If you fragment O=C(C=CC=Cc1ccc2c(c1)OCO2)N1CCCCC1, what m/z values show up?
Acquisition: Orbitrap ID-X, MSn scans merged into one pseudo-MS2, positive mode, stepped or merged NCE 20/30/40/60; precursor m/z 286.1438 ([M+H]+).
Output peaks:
51.023,6 [C4H3+] 63.023,16 [C5H3+] 65.039,16 [C5H5+] 69.070,2 [C5H9+] 75.023,2 [C6H3+] 77.039,4 [C6H5+] 89.039,25 [C7H5+] 105.033,3 [C7H5O+] 115.054,100 [C9H7+] 135.044,10 [C8H7O2+] 143.049,24 [C10H7O+] 171.044,10 [C11H7O2+] 173.060,11 [C11H9O2+] 201.055,21 [C12H9O3+] 286.144,11 [C17H20NO3+]
